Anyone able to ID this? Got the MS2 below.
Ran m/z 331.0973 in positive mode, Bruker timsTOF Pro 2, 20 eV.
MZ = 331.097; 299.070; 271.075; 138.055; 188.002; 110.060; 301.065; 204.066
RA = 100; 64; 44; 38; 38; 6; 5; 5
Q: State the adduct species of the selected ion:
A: [M+H]+
Q: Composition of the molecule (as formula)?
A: C13H18N2O6S
Q: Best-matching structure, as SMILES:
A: CNS(=O)(=O)c1ccc(C(=O)N2CC(C)C(C(=O)OC)C2)o1
